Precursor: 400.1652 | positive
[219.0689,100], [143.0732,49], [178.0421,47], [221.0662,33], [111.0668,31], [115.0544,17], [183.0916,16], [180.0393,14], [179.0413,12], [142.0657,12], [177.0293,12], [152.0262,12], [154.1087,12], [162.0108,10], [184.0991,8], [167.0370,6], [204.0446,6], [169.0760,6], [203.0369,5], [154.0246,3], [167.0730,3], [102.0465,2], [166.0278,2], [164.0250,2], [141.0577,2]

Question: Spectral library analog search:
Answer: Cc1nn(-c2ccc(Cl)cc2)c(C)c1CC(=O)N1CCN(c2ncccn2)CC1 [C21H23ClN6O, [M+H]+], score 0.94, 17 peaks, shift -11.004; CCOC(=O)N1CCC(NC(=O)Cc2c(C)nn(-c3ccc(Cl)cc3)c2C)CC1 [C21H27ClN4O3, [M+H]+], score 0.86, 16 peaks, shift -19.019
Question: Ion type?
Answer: [M+H]+
Question: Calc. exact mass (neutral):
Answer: 399.1574
Question: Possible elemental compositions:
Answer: C19H22ClN7O (+1.2 ppm), C14H27FN3O7P (+2.2 ppm), C18H35Cl2NS2 (-2.2 ppm); 114 CHNOPSFCl formulas within 10 ppm
Question: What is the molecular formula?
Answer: C19H22ClN7O
Question: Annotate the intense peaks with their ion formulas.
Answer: 219.0689 C12H12ClN2+; 184.0991 C12H12N2+; 183.0916 C12H11N2+; 154.1087 C6H12N5+; 111.0668 C4H7N4+
Question: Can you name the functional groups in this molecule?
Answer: amide, benzene ring, piperazine, pyrazole, aryl chloride
Question: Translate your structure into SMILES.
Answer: C1CN(c2nc[nH]n2)CCN1C(=O)Cc1c(C)nn(-c2ccc(Cl)cc2)c1C
Question: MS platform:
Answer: Bruker timsTOF Pro 2
Question: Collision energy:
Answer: 60 eV
Question: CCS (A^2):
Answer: 206.5
